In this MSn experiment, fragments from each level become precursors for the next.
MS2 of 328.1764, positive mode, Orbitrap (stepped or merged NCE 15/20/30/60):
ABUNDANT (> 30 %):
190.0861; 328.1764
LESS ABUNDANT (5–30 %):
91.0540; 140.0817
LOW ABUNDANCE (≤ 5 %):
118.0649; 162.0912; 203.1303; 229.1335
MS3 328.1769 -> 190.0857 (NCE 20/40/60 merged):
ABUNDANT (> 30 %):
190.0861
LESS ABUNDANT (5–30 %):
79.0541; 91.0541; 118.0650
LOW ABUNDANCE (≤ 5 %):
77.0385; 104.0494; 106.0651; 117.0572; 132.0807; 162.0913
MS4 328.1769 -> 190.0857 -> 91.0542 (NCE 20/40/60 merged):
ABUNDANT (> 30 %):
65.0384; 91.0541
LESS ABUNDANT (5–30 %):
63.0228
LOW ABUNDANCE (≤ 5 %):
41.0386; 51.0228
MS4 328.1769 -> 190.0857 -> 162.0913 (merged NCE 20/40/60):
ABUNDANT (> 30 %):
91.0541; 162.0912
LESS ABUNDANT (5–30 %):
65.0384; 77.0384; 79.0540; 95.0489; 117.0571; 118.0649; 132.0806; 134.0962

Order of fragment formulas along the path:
C17H22N5O2+ -(C6H10N4)-> C11H12NO2+ -(CO)-> C10H12NO+
adduct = [M+H]+
formula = C17H21N5O2
smiles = C1(Cn2ccnn2)CN(C(=O)c2ccc(N3CCOCC3)cc2)C1
